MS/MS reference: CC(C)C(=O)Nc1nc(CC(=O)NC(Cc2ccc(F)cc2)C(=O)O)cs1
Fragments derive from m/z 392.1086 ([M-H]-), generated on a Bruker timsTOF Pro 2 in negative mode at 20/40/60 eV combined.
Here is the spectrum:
BEGIN PEAKS
{392.1089, 100} (C18H19FN3O4S-)
{374.0982, 5} (C18H17FN3O3S-)
{348.1180, 5} (C17H19FN3O2S-)
{209.0385, 88} (C9H9N2O2S-)
{208.0418, 28} (C10H7FNO3-)
{183.0604, 25}
{182.0623, 89} (C9H9FNO2-)
{165.0354, 31} (C9H6FO2-)
{138.9971, 5} (C5H3N2OS-)
{137.9897, 2} (C5H2N2OS-)
{121.0456, 22} (C8H6F-)
{113.0178, 4} (C4H5N2S-)
{111.0559, 43}
END PEAKS
Ion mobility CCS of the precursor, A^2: 203.9
